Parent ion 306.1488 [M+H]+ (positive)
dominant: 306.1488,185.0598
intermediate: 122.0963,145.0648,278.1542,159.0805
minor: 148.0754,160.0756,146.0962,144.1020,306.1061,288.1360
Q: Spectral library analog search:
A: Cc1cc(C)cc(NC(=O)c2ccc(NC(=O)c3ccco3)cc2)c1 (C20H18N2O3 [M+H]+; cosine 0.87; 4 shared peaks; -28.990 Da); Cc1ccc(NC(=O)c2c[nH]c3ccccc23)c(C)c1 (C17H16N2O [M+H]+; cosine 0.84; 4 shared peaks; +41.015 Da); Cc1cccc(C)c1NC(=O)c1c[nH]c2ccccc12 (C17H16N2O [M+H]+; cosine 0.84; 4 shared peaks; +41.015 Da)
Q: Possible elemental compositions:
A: C20H19NO2 (-0.2 ppm), C12H21ClFN5O (-1.1 ppm), C15H22F3NS (-3.2 ppm); 16 CHNOPSFCl formulas within 5 ppm
Q: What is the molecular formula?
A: C20H19NO2
Q: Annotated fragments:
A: 278.1542 C19H20NO+; 185.0598 C12H9O2+; 159.0805 C11H11O+; 145.0648 C10H9O+; 122.0963 C8H12N+
Q: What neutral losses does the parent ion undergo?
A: CO (carbon monoxide) to 278.1542
Q: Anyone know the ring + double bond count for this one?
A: 12
Q: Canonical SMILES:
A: Cc1ccc(C)c(NC(=O)C2=Cc3ccc(C)cc3OC=C2)c1
Q: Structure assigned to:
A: N-(2,5-dimethylphenyl)-8-methyl-1-benzoxepine-4-carboxamide
Q: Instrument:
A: Orbitrap ID-X
Q: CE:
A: NCE 20%
